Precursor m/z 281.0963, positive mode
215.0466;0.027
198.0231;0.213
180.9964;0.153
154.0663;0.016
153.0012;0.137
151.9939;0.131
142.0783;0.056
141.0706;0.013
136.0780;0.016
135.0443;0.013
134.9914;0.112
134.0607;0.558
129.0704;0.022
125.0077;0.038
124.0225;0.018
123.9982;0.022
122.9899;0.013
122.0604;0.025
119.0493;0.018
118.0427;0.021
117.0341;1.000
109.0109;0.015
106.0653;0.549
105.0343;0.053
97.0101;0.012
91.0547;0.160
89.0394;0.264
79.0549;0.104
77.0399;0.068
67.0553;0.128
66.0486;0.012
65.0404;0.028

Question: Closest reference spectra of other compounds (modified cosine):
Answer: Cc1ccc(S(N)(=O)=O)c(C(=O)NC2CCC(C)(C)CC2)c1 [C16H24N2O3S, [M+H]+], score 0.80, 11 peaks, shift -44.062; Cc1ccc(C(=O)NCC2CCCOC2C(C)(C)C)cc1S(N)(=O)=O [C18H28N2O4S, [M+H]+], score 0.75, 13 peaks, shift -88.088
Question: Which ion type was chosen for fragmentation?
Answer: [M+H]+
Question: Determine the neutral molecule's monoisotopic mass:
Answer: 280.0882
Question: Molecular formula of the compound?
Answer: C13H16N2O3S
Question: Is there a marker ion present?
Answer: 77.0399 = phenyl
Question: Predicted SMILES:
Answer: Cc1ccc(S(N)(=O)=O)c(C(=O)NC2CC=CC2)c1
Question: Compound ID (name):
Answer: N-(cyclopent-3-en-1-yl)-5-methyl-2-sulfamoylbenzamide
Question: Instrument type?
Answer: Bruker timsTOF Pro 2
Question: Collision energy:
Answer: 40 eV
Question: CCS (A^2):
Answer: 167.7
